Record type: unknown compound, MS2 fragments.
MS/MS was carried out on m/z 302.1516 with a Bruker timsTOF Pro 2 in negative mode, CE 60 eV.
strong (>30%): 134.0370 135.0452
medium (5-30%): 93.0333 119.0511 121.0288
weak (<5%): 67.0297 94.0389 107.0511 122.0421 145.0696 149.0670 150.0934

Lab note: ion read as [M-H]-, so M = 302.1516 + 1.0073 = 303.1589 Da.
Neutral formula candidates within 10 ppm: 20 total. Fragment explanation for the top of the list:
C13H22FN3O4 -1.8 ppm, 98%
C16H21N3O3 +1.9 ppm, 96%
C9H18FN9O2 +7.0 ppm, 97%
C14H20F3N3O +10.0 ppm, 98%
Equal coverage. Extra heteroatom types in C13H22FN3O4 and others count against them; C16H21N3O3 stands (+1.9 ppm, RDBE 8).
Peak-by-peak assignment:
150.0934 C9H12NO-, loss of C7H8N2O2
135.0452 C8H7O2-, loss of C8H13N3O
121.0288 C7H5O2-, loss of C9H15N3O
119.0511 C8H7O-, loss of C8H13N3O2
107.0511 C7H7O-, loss of C9H13N3O2
93.0333 C6H5O-, loss of C10H15N3O2
67.0297 C3H3N2-, loss of C13H17NO3
Substructures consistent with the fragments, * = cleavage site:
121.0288 *Oc1cc(*)ccc1OC
107.0511 *c1ccc(OC)c(*)c1
67.0297 *c1cc[nH]n1
Answer: C16H21N3O3, CCOc1cc(CCCNC(=O)c2cc[nH]n2)ccc1OC
